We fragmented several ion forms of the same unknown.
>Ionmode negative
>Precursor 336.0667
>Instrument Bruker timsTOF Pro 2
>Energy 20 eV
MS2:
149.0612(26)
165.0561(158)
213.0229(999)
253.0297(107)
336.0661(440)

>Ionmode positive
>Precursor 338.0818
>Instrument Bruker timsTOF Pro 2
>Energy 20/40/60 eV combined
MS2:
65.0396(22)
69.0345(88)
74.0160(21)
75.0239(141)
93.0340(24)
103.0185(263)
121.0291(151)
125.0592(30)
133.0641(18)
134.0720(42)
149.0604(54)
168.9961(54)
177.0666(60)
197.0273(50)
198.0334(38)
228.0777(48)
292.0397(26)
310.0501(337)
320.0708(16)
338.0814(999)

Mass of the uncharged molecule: 337.0740 from 336.0667 as [M-H]-; 337.0745 from 338.0818 as [M+H]+.
formula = C14H15N3O5S
fragments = from the [M-H]- precursor, 213.0229 C9H9O4S-
smiles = CCOC(=O)c1ccc(S(=O)(=O)Nc2noc(C3CC3)n2)cc1
name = ethyl 4-[(5-cyclopropyl-1,2,4-oxadiazol-3-yl)sulfamoyl]benzoate
